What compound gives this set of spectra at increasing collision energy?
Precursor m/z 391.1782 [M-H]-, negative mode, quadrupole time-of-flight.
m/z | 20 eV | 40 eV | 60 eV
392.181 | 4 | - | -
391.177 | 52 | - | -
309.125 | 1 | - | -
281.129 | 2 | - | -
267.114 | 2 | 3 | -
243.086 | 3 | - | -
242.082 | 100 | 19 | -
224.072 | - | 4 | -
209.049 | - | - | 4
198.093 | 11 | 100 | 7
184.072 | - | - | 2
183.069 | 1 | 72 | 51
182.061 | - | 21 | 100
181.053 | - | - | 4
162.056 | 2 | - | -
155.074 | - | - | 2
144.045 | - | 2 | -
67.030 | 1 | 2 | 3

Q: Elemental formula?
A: C22H24N4O3
Q: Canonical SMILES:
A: COc1cccc(Nc2ccccc2C(=O)N2CCOC(Cn3cccn3)C2)c1
